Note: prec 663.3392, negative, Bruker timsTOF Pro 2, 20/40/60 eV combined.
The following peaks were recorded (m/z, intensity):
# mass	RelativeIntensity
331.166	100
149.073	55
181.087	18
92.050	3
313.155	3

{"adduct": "[2M-H]-", "formula": "C18H24N2O4", "fragments": "331.166 C18H23N2O4-; 313.155 C18H21N2O3-; 181.087 C10H13O3-; 149.073 C8H9N2O-; 92.050 C6H6N-", "smiles": "C1CCCCC(CC(=O)Nc2ccc(C(=O)NC)cc2)(C(=O)O)C1", "name": "1-({[4-(methylcarbamoyl)phenyl]carbamoyl}methyl)cycloheptane-1-carboxylic acid"}
